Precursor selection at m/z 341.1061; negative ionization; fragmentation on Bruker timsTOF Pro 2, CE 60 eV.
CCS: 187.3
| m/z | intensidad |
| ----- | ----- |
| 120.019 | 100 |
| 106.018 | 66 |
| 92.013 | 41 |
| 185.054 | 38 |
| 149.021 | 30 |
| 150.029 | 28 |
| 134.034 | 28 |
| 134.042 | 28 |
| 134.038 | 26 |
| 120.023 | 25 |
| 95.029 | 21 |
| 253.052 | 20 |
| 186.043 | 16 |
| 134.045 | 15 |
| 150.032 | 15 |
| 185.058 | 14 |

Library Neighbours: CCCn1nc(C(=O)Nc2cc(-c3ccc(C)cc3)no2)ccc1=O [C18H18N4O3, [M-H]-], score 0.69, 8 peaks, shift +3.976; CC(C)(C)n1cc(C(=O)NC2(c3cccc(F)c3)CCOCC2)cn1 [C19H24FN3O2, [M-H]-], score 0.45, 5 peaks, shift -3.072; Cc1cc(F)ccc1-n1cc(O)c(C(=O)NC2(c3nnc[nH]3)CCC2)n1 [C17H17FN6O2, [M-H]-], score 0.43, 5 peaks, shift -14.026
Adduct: [M-H]-
Neutral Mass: 342.1128
Candidate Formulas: C17H15FN4O3 (+1.6 ppm), C20H14N4O2 (+5.0 ppm), C15H15ClN8 (+7.5 ppm), C17H20F2O3S (+9.5 ppm), C14H16F6N2O (-9.7 ppm); 75 CHNOPSFCl formulas within 10 ppm
Formula: C17H15FN4O3
Groups: amide, benzene ring, aryl fluoride
Smiles: CCCn1nc(C(=O)Nc2cc(-c3ccccc3F)no2)ccc1=O
